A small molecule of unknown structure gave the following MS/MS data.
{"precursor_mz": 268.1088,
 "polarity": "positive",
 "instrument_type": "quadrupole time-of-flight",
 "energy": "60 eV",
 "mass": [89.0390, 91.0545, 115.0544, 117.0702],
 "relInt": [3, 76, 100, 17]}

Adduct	[M+H]+
Formula	C15H13N3O2
Smiles	Cc1ocnc1-c1noc(C2(c3ccccc3)CC2)n1
